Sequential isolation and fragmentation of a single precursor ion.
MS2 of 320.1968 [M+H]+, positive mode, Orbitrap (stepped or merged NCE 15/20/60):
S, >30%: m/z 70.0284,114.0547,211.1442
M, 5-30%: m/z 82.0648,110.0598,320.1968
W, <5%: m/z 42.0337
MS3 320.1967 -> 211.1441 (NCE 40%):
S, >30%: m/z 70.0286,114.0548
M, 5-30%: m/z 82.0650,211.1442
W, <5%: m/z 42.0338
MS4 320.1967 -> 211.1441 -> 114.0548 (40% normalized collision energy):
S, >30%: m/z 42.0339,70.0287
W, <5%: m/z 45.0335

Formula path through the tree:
C17H26N3O3+ -(C6H7NO)-> C11H19N2O2+ -(C6H11N)-> C5H8NO2+
Formula: C17H25N3O3
Name: 4-(4-{[(3-methylpyridin-4-yl)oxy]methyl}piperidine-1-carbonyl)morpholine
Smiles: Cc1cnccc1OCC1CCN(C(=O)N2CCOCC2)CC1
